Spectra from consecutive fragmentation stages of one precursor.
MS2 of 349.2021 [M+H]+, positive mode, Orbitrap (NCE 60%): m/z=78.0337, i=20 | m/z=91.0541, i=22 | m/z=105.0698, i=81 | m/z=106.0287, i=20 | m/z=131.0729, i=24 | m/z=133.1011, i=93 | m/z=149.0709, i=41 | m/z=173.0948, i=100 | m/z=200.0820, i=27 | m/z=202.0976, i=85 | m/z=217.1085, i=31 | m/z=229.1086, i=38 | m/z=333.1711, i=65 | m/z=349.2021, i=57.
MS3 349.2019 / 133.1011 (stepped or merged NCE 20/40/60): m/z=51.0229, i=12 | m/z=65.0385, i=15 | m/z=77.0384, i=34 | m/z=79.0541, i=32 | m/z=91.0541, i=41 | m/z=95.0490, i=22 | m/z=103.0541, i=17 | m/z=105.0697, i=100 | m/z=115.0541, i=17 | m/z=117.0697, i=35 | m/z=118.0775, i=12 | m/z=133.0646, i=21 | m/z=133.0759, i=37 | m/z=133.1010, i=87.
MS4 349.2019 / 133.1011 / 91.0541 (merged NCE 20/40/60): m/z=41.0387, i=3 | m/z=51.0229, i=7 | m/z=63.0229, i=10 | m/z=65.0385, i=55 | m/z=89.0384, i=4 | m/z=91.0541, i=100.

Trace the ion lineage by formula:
C21H25N4O+, minus C11H12N4O gives C10H13+, minus C3H6 gives C7H7+
formula: C21H24N4O
name: 6-(3,5-DIMETHYL-1H-PYRAZOL-1-YL)-N-{[4-(PROPAN-2-YL)PHENYL]METHYL}PYRIDINE-3-CARBOXAMIDE
smiles: Cc1cc(C)n(-c2ccc(C(=O)NCc3ccc(C(C)C)cc3)cn2)n1
